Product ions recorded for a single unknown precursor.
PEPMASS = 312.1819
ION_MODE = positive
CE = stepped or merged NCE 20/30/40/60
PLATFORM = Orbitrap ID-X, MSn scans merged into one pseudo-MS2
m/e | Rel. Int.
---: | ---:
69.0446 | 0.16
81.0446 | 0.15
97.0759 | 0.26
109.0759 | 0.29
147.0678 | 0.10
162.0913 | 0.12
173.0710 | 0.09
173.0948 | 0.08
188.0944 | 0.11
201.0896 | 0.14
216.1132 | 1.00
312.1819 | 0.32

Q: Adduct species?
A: [M+H]+
Q: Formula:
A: C17H21N5O
Q: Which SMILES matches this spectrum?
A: CCn1ccnc1CNc1ncc(-c2ccc(OC)cc2)n1C
